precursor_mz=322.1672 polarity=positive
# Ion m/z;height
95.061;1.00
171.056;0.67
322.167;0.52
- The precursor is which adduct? [M+H]+
- Assigned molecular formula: C18H19N5O
- Exercise: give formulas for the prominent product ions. 171.056 C10H7N2O+, 95.061 C5H7N2+
- What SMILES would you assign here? Cn1ccnc1CN(C(=O)c1cnn(-c2ccccc2)c1)C1CC1
- Identify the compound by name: N-cyclopropyl-N-[(1-methyl-1H-imidazol-2-yl)methyl]-1-phenyl-1H-pyrazole-4-carboxamide
- MS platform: Bruker timsTOF Pro 2
- CE: 20 eV
- Collision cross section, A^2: 181.1
